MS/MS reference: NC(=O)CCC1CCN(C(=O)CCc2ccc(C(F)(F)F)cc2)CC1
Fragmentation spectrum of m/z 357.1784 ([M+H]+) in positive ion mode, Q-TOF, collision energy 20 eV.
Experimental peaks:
140.108|56,
157.134|25,
317.166|4,
337.173|30,
357.179|100
Collision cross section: 176.8
